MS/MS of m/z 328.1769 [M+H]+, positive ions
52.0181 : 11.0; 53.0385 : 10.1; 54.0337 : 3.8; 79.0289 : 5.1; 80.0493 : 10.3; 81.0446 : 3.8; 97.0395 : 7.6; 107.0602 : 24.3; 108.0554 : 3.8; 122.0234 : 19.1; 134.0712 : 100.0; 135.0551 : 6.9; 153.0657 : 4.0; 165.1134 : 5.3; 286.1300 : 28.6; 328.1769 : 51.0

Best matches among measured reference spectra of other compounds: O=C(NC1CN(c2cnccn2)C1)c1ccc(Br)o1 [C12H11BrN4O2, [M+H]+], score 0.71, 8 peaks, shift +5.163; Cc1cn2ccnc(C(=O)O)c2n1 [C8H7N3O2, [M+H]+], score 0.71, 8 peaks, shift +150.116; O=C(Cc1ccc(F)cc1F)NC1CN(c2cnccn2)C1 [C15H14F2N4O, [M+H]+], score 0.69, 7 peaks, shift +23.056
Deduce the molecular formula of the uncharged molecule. C17H21N5O2
Substructure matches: amide; pyridine
Annotated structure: C(=O)(c1ccc(OC(C)C)nc1)N(C)C1CN(c2cnccn2)C1
Instrument: Orbitrap ID-X, MSn scans merged into one pseudo-MS2
Collision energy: stepped or merged NCE 20/30/40/60
